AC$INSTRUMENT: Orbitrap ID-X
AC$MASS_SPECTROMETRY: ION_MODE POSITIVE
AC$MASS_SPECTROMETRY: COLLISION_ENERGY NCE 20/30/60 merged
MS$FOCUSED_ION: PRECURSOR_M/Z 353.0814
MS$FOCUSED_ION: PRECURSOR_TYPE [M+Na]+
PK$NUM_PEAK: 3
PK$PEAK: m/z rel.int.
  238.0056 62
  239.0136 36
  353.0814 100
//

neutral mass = 330.0926
formula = C18H18O4S
fragments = 239.0136 C12H8NaO2S+, 238.0056 C12H7NaO2S+
rdbe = 10
smiles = CCOC(=O)C(C)(C)Oc1cccc2c3ccccc3[s+]([O-])c12
name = ethyl 2-methyl-2-[(5-oxidodibenzo[b,d]thien-4-yl)oxy]propanoate
